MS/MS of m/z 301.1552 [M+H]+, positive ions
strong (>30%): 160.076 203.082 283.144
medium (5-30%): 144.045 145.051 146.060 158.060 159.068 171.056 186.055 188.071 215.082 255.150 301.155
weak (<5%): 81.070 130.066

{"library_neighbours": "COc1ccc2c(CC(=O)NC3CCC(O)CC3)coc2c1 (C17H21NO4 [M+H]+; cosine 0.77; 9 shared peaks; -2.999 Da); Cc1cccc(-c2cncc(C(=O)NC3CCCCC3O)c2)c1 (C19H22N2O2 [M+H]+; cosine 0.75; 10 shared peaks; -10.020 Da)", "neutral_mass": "300.1474", "candidate_formulas": "C17H20N2O3 (+1.8 ppm), C9H24N4O5S (+3.9 ppm), C8H25N6O2PS (-6.0 ppm), C12H26FO5P (-7.5 ppm), C10H25FN4OS2 (+8.5 ppm); 33 CHNOPSFCl formulas within 10 ppm", "formula": "C17H20N2O3", "fragments": "283.144 C17H19N2O2+, 215.082 C12H11N2O2+, 203.082 C11H11N2O2+, 171.056 C10H7N2O+, 160.076 C10H10NO+", "groups": "amide, alcohol, benzene ring, pyridine", "smiles": "Cn1c(C(=O)NCC2(O)CCCC2)cc(=O)c2ccccc21", "instrument": "Bruker timsTOF Pro 2", "collision_energy": "40 eV", "ccs": "174.4"}
